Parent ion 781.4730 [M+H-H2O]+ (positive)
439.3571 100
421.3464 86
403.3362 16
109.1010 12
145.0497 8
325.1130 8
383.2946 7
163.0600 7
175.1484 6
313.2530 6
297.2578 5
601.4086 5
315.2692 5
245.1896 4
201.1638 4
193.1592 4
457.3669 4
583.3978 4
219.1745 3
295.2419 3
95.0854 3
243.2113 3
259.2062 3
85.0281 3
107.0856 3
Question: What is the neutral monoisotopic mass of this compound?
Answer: 798.4766
Question: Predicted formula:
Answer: C42H70O14
Question: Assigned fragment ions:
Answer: 439.3571 C30H47O2+; 421.3464 C30H45O+; 403.3362 C30H43+; 383.2946 C26H39O2+; 175.1484 C13H19+; 163.0600 C6H11O5+; 145.0497 C6H9O4+; 109.1010 C8H13+
Question: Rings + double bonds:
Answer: 8
Question: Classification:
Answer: Steroids and steroid derivatives / Steroidal glycosides
Question: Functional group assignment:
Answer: alcohol; glycoside; steroid-type tetracycle
Question: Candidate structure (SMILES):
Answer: OC1C(OC2CC(O)C34CC35CCC3(C)C(C(CO)CCC=C(C)COC6OC(CO)C(O)C(O)C6O)CCC3(C)C5CCC4C2(C)C)OC(CO)C(O)C1O
Question: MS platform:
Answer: Orbitrap ID-X
Question: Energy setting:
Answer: NCE 15%
